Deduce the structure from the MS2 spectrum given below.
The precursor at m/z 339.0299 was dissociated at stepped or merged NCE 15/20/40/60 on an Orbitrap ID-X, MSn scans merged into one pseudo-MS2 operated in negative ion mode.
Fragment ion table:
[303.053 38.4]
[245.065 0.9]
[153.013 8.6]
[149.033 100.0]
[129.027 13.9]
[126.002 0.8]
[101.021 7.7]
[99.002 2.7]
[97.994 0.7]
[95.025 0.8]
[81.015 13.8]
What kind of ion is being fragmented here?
[M+Cl]-
Suggest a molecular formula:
C11H11F3N4OS
Inferred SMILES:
Cc1cc(C(F)(F)F)nn1CCC(=O)Nc1nccs1
